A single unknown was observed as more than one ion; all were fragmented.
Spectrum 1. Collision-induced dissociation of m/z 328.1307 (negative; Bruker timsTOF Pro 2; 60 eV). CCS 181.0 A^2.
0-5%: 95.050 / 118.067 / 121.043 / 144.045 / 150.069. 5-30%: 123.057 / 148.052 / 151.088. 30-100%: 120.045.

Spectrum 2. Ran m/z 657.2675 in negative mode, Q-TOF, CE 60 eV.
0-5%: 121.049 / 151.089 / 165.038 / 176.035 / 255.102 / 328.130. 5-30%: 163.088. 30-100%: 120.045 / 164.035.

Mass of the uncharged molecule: 329.1380 from 328.1307 as [M-H]-, 329.1374 from 657.2675 as [2M-H]-.
Composition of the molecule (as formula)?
C17H19N3O4
Which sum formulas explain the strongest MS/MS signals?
from the [2M-H]- precursor, 176.035 C9H6NO3-, 164.035 C8H6NO3-, 163.088 C9H11N2O-, 151.089 C8H11N2O-, 120.045 C7H6NO-
Can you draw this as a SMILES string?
CCc1n[nH]c(=O)c(CNC(=O)c2cccc(C(=O)O)c2)c1CC
